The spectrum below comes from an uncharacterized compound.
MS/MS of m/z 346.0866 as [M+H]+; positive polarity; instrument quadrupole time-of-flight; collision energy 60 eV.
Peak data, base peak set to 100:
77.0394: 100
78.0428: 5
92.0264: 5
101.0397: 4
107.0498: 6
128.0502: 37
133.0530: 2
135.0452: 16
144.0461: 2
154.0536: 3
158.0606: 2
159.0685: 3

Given [M+H]+, one obtains M = 346.0866 - 1.0073 = 345.0793 Da.
Filtering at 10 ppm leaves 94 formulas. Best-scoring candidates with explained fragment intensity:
C13H16FN3O5S -0.4 ppm, 100%
C11H10F3N7O3 -1.2 ppm, 100%
C14H9F2N7O2 +2.2 ppm, 100%
C16H15N3O4S +2.9 ppm, 100%
C8H11F4N7O4 -4.5 ppm, 100%
No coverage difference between C16H15N3O4S and C11H10F3N7O3 was observed; formula = C16H15N3O4S (+2.9 ppm, RDBE 11).
The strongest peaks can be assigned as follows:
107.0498 C7H7O+, loss of C9H9N3O3S
77.0394 C6H5+, loss of C10H11N3O4S; phenyl
Identified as COc1ccc(-c2nc(CNS(=O)(=O)c3ccccc3)no2)cc1 (molecular formula C16H15N3O4S).
